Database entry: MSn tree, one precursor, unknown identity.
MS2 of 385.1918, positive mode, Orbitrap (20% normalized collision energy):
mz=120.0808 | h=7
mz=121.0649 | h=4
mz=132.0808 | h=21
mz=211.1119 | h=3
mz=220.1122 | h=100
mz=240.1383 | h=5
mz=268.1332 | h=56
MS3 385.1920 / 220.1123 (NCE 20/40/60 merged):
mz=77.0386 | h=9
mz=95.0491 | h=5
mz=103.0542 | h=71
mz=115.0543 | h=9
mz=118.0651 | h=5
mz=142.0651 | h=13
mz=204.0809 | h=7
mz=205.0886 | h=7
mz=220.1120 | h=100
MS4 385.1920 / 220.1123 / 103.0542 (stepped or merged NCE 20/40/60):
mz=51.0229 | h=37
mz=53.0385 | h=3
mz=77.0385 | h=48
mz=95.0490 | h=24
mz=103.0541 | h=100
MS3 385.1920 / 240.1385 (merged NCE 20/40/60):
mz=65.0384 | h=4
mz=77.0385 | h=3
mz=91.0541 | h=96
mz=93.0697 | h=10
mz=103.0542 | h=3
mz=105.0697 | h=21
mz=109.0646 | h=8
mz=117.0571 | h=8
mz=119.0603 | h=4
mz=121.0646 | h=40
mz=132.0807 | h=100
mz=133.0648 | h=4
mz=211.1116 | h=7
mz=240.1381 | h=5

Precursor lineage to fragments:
C25H25N2O2+, minus C9H11NO2 gives C16H14N+, minus C8H7N gives C8H7+
C25H25N2O2+, minus C9H7NO gives C16H18NO+
Adduct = [M+H]+
Formula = C25H24N2O2
Smiles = Cc1ccccc1OCC(=O)NCC(c1ccccc1)c1c[nH]c2ccccc12
